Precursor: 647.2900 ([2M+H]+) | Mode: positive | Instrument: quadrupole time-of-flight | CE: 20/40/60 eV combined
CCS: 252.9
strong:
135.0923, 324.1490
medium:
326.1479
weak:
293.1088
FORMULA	C14H21N5O2S
SMILES	C1CCn2cc(CN(C)S(=O)(=O)c3cn(C)c(C)n3)nc2C1
NAME	N-({5H,6H,7H,8H-imidazo[1,2-a]pyridin-2-yl}methyl)-N,1,2-trimethyl-1H-imidazole-4-sulfonamide
